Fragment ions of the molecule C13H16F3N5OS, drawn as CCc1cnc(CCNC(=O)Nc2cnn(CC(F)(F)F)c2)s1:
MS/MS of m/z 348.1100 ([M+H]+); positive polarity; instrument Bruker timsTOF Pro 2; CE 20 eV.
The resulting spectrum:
big peaks (over 30%): 157.0801, 183.0594 [C8H11N2OS+]
mid-size peaks (5 to 30%): 140.0535, 185.0552, 348.1111 [C13H17F3N5OS+]
small peaks (up to 5%): 128.0535, 159.0758, 192.0386 [C6H5F3N3O+]
Collision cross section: 179.8
